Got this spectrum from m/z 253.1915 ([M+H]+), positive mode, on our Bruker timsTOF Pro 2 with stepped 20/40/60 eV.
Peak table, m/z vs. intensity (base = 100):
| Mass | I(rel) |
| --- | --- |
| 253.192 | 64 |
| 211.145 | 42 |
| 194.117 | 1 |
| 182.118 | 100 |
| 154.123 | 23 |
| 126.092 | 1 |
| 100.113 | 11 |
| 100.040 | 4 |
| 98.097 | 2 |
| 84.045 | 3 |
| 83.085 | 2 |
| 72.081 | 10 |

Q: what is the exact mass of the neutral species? 252.1838
Elemental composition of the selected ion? C14H25N2O2+
Fragment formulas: 211.145 C11H19N2O2+; 182.118 C10H16NO2+; 154.123 C9H16NO+
Assignment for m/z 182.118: C10H16NO2+
What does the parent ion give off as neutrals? C3H6 (propene) to 211.145
Which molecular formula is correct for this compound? C14H24N2O2
How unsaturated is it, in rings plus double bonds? 4
Detected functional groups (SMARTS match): amide; lactam; pyrrolidine
Predicted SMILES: CC(C)N1CC(C(=O)N2CCC(C)(C)C2)CC1=O
